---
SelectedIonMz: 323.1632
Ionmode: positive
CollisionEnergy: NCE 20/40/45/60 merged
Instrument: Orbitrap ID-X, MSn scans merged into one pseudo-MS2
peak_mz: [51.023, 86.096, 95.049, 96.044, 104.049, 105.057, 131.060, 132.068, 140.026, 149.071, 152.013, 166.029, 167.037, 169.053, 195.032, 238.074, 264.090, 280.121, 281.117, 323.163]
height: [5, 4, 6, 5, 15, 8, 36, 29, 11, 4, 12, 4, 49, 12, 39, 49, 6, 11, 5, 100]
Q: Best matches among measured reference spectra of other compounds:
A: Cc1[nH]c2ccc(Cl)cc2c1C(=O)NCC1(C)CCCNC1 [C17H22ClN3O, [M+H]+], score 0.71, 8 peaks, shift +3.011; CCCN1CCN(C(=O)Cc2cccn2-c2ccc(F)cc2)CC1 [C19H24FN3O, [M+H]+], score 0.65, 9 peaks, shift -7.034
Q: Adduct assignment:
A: [M+H]+
Q: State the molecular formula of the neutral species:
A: C16H23ClN4O
Q: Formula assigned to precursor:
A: C16H24ClN4O+
Q: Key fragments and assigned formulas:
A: 280.121 C14H19ClN3O+; 264.090 C13H15ClN3O+; 238.074 C11H13ClN3O+; 195.032 C9H8ClN2O+; 169.053 C8H10ClN2+; 167.037 C8H8ClN2+; 132.068 C8H8N2+; 131.060 C8H7N2+
Q: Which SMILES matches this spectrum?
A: CC(C)N1CCN(C(=O)c2cc(NC3CC3)ncc2Cl)CC1
